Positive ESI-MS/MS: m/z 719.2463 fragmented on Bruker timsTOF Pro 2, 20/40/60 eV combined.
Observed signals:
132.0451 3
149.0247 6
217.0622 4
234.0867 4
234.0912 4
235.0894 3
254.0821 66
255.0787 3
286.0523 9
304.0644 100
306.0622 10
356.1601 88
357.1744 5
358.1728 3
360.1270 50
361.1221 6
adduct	[2M+H]+
formula	C19H21NO4S
name	4-({3-[(2-methylpropane-2-sulfinyl)methyl]phenyl}carbamoyl)benzoic acid
smiles	CC(C)(C)S(=O)Cc1cccc(NC(=O)c2ccc(C(=O)O)cc2)c1
